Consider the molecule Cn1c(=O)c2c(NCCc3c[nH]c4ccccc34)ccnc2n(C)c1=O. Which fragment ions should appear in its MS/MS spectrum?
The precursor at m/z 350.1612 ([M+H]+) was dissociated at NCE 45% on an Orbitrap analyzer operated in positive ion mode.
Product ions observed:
144.080:100 207.088:86 350.162:7 219.088:6 150.066:4 117.069:2 220.096:2
